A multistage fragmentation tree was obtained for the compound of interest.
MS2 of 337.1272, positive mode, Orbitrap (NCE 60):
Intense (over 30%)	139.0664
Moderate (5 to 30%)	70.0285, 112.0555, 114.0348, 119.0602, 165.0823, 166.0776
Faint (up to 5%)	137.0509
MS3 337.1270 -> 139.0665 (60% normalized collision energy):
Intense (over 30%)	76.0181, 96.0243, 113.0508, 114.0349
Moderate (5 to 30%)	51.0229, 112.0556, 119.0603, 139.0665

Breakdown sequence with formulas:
C16H16F3N4O+ -(C9H8F2N2O)-> C7H8FN2+
ADDUCT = [M+H]+
FORMULA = C16H15F3N4O
SMILES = O=C(Nc1cc(F)cc(F)c1)N1CCN(c2ncccc2F)CC1
